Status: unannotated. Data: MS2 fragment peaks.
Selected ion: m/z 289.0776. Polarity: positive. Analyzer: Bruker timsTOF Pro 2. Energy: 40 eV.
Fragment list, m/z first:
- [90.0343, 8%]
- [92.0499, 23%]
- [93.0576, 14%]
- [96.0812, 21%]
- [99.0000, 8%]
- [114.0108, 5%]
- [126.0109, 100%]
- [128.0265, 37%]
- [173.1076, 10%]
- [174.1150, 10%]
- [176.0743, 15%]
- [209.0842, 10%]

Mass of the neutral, [M+H]+ basis: 289.0776 - 1.0073 = 288.0703 Da
Accurate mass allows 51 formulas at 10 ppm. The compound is C12H17ClN2O2S (+1.4 ppm, 5 rings plus double bonds).
So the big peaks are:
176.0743 C7H14NO2S+, loss of C5H4ClN
128.0265 C6H7ClN+, loss of C6H11NO2S
126.0109 C6H5ClN+, loss of C6H13NO2S
96.0812 C6H10N+, loss of C6H8ClNO2S
92.0499 C6H6N+, loss of C6H12ClNO2S
Portions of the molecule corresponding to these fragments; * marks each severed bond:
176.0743 *CN1CCCC(S(C)(=O)=O)C1
128.0265 *Cc1cnccc1Cl
126.0109 *Cc1cnccc1Cl
96.0812 *CN1CCCC(*)C1
Annotation: c1(CN2CCCC(S(C)(=O)=O)C2)cnccc1Cl, C12H17ClN2O2S
